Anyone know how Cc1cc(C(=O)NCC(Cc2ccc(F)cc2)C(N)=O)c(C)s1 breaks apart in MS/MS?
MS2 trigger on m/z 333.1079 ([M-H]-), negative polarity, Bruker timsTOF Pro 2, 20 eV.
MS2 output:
148.0564: 8, 149.0406: 8, 154.0333: 57, 166.0674: 93, 178.0673: 70, 288.0872: 21, 315.0970: 19, 333.1084: 100
CCS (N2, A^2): 181.7
